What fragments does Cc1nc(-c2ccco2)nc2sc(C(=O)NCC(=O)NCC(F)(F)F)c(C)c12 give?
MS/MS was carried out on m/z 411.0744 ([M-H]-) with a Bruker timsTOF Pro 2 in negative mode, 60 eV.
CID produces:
idx;M/Z;height;assignment
1;229.045;999;
2;161.017;907;C5H3F2N2O2-
3;201.049;809;
4;199.034;538;
5;200.040;510;
6;227.028;394;C12H7N2OS-
7;186.025;339;
8;92.015;221;
9;103.995;214;C3F2NO-
10;169.076;159;
11;167.062;124;
12;134.005;102;
13;68.996;81;CF3-
14;214.021;81;
15;153.029;43;C4H4F3N2O-
16;228.037;35;
17;134.009;29;
18;141.010;27;C5H2FN2O2-
19;141.013;23;
20;86.005;22;C3HFNO-
